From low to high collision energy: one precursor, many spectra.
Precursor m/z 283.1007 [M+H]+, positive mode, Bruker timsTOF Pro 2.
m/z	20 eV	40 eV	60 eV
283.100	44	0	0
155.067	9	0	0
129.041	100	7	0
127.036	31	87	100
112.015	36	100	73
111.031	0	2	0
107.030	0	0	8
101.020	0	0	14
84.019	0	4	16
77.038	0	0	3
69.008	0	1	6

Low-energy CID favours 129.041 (C3H5N4O2+), whereas high-energy CID favours 127.036 (C7H5F2+).
FRAGMENTS: 129.041 C3H5N4O2+, 127.036 C7H5F2+, 112.015 C3H2N3O2+, 84.019 C2H2N3O+
FORMULA: C12H12F2N4O2
SMILES: c1ccc(F)c(CC(C)NC(=O)c2nc(=O)[nH][nH]2)c1F
NAME: N-[1-(2,6-difluorophenyl)propan-2-yl]-5-oxo-2,5-dihydro-1H-1,2,4-triazole-3-carboxamide
